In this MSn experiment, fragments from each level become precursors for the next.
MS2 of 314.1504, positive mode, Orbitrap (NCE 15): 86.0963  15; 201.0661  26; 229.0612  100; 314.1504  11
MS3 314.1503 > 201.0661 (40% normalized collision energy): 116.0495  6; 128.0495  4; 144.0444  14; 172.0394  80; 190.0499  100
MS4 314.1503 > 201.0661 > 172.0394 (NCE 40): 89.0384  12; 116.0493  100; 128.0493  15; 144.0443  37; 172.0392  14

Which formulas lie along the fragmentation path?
C17H20N3O3+ -(C6H11NO)-> C11H9N2O2+ -(CH3N)-> C10H6NO2+
Which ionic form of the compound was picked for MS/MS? [M+H]+. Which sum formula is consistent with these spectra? C17H19N3O3. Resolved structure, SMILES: CC1CCN(C(=O)CNC(=O)c2c[nH]c3ccccc3c2=O)C1.
